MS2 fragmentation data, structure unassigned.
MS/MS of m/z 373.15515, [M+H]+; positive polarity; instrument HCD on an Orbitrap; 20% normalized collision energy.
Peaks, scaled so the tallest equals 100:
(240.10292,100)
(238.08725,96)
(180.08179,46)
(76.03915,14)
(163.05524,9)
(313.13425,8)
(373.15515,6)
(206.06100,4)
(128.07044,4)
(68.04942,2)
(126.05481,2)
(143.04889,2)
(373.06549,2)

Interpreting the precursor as [M+H]+ gives M = 373.15515 - 1.0073, i.e. 372.1479 Da.
Elemental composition C20H21FN2O4 (-1.8 ppm, RDBE 11), picked from 51 formulas within 5 ppm.
Given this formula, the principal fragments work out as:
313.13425 C18H18FN2O2+, loss of C2H4O2
240.10292 C12H15FNO3+, loss of C8H7NO
238.08725 C12H13FNO3+, loss of C8H9NO
206.06100 C11H9FNO2+, loss of C9H13NO2
180.08179 C10H11FNO+, loss of C10H11NO3
163.05524 C10H8FO+, loss of C10H14N2O3
128.07044 C6H10NO2+, loss of C14H12FNO2
Bond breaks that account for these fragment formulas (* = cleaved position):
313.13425 *C1CC(Oc2ccccc2F)CN1C(=O)Nc1cccc(C)c1
240.10292 *N1CC(Oc2ccccc2F)CC1C(=O)OC
238.08725 *N1CC(Oc2ccccc2F)CC1C(=O)OC
180.08179 *C1CC(Oc2ccccc2F)CN1*
Answer: C20H21FN2O4, COC(=O)C1CC(Oc2ccccc2F)CN1C(=O)Nc1cccc(C)c1
